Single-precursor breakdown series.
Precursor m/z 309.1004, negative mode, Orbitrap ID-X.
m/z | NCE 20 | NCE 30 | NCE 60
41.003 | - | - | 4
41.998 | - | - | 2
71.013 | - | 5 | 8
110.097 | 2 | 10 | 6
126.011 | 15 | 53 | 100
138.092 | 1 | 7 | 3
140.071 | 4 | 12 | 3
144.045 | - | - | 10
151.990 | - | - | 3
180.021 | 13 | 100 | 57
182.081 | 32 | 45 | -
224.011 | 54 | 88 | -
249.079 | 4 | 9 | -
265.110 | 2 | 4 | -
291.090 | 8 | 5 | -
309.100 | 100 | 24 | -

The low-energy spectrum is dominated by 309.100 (C15H18ClN2O3-), the high-energy spectrum by 126.011 (C6H5ClN-).
Adduct: [M-H]-
Fragments: 224.011 C10H7ClNO3-; 182.081 C9H12NO3-; 180.021 C9H7ClNO-; 144.045 C9H6NO-; 140.071 C7H10NO2-; 126.011 C6H5ClN-
Formula: C15H19ClN2O3
Smiles: O=C(CC(NC1CCCC1)C(=O)O)Nc1cccc(Cl)c1
